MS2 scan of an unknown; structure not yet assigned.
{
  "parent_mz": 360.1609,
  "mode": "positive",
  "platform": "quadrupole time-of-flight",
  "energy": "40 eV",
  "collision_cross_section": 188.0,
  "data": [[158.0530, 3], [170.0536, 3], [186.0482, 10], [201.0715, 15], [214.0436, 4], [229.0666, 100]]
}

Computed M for [M+H]+: 360.1609 - 1.0073 = 359.1536
Of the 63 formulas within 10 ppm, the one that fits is C20H22FNO4 (+0.9 ppm, RDBE 10).
Here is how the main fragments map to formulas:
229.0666 C14H10FO2+, loss of C6H13NO2
214.0436 C13H7FO2+, loss of C7H16NO2
201.0715 C13H10FO+, loss of C7H13NO3
186.0482 C12H7FO+, loss of C8H16NO3
170.0536 C12H7F+, loss of C8H16NO4
Fragment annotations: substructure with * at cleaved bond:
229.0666 *C(=O)c1ccc(-c2ccc(OC)cc2)cc1F
214.0436 *Oc1ccc(-c2ccc(C(*)=O)c(F)c2)cc1
201.0715 *c1ccc(-c2ccc(OC)cc2)cc1F
186.0482 *Oc1ccc(-c2ccc(*)c(F)c2)cc1
The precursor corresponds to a C20H22FNO4 species with structure COCC1CN(C(=O)c2ccc(-c3ccc(OC)cc3)cc2F)CCO1.
